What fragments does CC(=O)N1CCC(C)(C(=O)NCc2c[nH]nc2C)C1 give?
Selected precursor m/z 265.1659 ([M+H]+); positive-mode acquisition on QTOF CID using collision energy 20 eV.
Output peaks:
strong (>30%): 95.061 171.113
medium (5-30%): 84.081 126.092 154.087 183.113
CCS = 158.1
